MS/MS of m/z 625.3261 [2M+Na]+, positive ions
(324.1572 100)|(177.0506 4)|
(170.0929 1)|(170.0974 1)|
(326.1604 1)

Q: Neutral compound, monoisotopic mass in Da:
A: 301.1678
Q: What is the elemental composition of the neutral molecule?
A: C18H23NO3
Q: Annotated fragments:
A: 324.1572 C18H23NNaO3+
Q: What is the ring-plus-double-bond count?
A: 8
Q: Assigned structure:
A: O=C(O)C1CCCC(C(=O)NCc2ccc(C3CC3)cc2)C1
Q: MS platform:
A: Bruker timsTOF Pro 2
Q: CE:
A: stepped 20/40/60 eV
Q: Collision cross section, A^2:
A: 243.8
